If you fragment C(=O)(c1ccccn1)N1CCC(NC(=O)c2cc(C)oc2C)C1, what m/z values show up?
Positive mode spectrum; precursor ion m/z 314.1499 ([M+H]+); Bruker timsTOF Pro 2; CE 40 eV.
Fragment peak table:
	78.035, 14.4
	81.034, 3.6
	106.029, 5.4
	123.044, 100.0
CCS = 175.5
